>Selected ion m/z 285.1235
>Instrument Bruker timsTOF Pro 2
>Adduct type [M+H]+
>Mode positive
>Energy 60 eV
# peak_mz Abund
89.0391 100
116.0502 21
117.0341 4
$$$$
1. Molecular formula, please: C16H16N2O3
2. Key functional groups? amide; benzene ring; morpholine
3. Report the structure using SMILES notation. C1COCC2(CC2)N1C(=O)c1ocnc1-c1ccccc1
